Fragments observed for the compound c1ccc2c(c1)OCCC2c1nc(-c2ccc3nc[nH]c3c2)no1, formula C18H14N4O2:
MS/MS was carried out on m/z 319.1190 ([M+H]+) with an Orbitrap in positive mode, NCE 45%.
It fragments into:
84.0808 23
105.0699 42 C8H9+
118.0526 79 C7H6N2+
133.0649 43 C9H9O+
144.0558 999
159.0667 179 C8H7N4+
160.0507 238
213.0775 36 C11H9N4O+
291.0884 75 C16H11N4O2+
319.1195 171 C18H15N4O2+
